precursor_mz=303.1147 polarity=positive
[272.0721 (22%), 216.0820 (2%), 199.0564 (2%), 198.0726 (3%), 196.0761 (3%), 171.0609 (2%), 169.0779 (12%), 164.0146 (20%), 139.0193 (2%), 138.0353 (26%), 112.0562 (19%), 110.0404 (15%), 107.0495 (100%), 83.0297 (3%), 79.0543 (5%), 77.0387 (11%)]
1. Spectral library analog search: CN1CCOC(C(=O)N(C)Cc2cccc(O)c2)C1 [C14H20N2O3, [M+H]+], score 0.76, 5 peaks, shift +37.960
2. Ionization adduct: [M+H]+
3. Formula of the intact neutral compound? C16H15FN2O3
4. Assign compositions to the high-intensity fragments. 272.0721 C15H11FNO3+; 164.0146 C8H3FNO2+; 138.0353 C7H5FNO+; 112.0562 C6H7FN+; 107.0495 C7H7O+
5. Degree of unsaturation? 10
6. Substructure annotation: amide, phenol, benzene ring, aryl fluoride
7. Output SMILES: CNC(=O)c1cc(NC(=O)Cc2cccc(O)c2)ccc1F
8. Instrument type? Bruker timsTOF Pro 2
9. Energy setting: 40 eV
10. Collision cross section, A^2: 174.9
